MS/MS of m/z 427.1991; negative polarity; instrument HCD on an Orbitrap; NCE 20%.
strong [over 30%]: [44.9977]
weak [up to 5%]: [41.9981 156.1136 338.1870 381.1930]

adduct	[M+HCOO]-
formula	C21H26N4O3
precursor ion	C22H27N4O5-
fragments	381.1930 C21H25N4O3-; 338.1870 C20H24N3O2-
